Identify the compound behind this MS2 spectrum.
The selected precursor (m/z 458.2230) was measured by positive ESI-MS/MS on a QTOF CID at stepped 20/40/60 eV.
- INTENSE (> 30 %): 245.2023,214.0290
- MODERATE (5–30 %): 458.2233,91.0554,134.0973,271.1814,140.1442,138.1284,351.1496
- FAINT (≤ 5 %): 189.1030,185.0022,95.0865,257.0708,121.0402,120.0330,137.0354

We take [M+H]+, so the intact neutral weighs 458.2230 - 1.0073 = 457.2157 Da.
Accurate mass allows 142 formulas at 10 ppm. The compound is C23H31N5O3S (+2.1 ppm, 11 rings plus double bonds).
What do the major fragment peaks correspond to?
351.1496 C16H23N4O3S+, loss of C7H9N
271.1814 C17H23N2O+, loss of C6H9N3O2S
245.2023 C16H25N2+, loss of C7H7N3O3S
140.1442 C9H18N+, loss of C14H14N4O3S
138.1284 C9H16N+, loss of C14H16N4O3S
134.0973 C9H12N+, loss of C14H20N4O3S
91.0554 C7H7+, loss of C16H25N5O3S; benzyl/tropylium
Explained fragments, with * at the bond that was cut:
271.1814 *C(=O)N1CCN(Cc2ccccc2)C2(CCCCC2)C1
245.2023 *N1CCN(Cc2ccccc2)C2(CCCCC2)C1
134.0973 *CCN(*)Cc1ccccc1
91.0554 *Cc1ccccc1
Formula C23H31N5O3S - structure CNS(=O)(=O)c1ccc(NC(=O)N2CCN(Cc3ccccc3)C3(CCCCC3)C2)nc1.
